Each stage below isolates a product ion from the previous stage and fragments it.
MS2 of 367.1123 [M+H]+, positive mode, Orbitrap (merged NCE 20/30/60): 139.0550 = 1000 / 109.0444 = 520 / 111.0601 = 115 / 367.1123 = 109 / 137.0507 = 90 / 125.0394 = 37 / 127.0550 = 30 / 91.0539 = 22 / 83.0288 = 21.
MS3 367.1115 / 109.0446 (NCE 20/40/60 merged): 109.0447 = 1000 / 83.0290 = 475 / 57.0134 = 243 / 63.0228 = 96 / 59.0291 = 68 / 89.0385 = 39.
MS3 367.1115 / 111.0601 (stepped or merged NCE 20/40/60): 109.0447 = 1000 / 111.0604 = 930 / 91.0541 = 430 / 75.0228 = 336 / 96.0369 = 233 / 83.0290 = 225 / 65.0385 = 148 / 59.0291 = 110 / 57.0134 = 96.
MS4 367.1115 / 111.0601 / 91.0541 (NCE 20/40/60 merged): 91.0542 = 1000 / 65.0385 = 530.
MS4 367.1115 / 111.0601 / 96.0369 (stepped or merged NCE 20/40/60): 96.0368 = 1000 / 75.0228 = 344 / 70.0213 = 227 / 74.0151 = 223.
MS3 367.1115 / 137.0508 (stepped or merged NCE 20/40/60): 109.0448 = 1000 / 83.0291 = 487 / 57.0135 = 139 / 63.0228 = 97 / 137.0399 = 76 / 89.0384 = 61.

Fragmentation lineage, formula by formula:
C17H20FN2O4S+, minus C10H14N2O4S gives C7H6F+
C17H20FN2O4S+, minus C10H12N2O4S gives C7H8F+, minus FH gives C7H7+
C17H20FN2O4S+, minus C10H12N2O4S gives C7H8F+, minus CH3 gives C6H5F+
1. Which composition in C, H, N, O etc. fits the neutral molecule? C17H19FN2O4S
2. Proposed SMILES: COc1ccc(Cn2cccc(S(=O)(=O)N3CCCC3)c2=O)cc1F
3. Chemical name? 1-[(3-FLUORO-4-METHOXYPHENYL)METHYL]-3-(PYRROLIDINE-1-SULFONYL)-1,2-DIHYDROPYRIDIN-2-ONE
